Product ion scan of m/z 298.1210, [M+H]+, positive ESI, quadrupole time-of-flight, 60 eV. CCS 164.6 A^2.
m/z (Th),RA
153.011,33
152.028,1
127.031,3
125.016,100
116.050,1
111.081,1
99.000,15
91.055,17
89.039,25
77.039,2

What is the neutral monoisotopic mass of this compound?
297.1132
Precursor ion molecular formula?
C15H21ClNO3+
Annotation, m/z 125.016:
C7H6Cl+
If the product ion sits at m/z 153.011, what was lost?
C7H15NO2
Any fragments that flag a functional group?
125.016 = chlorobenzyl
Deduce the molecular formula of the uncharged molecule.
C15H20ClNO3
Ring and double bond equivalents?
6
Does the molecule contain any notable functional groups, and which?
carboxylic acid, amide, benzene ring, aryl chloride
Annotated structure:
Cc1cccc(C(=O)NC(C)(CC(=O)O)C(C)C)c1Cl
What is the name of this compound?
3-[(2-chloro-3-methylphenyl)formamido]-3,4-dimethylpentanoic acid
